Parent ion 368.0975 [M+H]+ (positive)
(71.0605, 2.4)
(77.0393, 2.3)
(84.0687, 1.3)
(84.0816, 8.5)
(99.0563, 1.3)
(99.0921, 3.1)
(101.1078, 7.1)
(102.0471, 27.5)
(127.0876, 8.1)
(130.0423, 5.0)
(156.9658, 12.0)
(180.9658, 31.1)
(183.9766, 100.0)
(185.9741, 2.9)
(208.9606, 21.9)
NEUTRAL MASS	367.0895
FORMULA	C16H22BrN3O2
FRAGMENTS	208.9606 C9H6BrO+; 183.9766 C7H7BrN+; 180.9658 C8H6Br+; 156.9658 C6H6Br+; 127.0876 C6H11N2O+; 101.1078 C5H13N2+; 99.0921 C5H11N2+; 84.0816 C5H10N+
DIAGNOSTIC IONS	77.0393 = phenyl
SMILES	Brc1ccc(C(CC(=O)N2CCNCC2C)NC(C)=O)cc1
NAME	N-[1-(4-bromophenyl)-3-(2-methylpiperazin-1-yl)-3-oxopropyl]acetamide
INSTRUMENT	Bruker timsTOF Pro 2
COLLISION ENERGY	60 eV
CCS	183.3
